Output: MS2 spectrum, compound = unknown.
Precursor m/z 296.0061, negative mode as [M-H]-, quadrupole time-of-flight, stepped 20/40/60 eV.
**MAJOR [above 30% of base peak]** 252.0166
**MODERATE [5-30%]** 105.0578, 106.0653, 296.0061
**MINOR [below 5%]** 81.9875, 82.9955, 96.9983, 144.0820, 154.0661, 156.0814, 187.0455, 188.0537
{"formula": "C12H11NO4S2", "smiles": "Cc1cccc(NS(=O)(=O)c2ccsc2)c1C(=O)O"}
